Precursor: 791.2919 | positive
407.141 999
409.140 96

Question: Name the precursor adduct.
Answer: [2M+Na]+
Question: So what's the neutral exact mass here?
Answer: 384.1508
Question: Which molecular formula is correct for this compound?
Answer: C21H24N2O3S
Question: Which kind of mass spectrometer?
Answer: Bruker timsTOF Pro 2
Question: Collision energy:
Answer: 40 eV
Question: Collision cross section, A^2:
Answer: 283.5
